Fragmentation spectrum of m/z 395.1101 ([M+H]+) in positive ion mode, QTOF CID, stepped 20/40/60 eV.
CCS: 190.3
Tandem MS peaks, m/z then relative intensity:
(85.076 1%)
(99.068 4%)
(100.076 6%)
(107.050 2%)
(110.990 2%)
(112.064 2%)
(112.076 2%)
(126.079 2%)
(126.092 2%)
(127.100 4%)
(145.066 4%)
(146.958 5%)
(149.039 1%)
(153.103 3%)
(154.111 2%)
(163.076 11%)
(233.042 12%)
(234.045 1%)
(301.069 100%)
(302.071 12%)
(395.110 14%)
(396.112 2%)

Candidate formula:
C18H22N2O4S2
Give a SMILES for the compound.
O=C(CCCOc1ccccc1)N1CCN(S(=O)(=O)c2cccs2)CC1
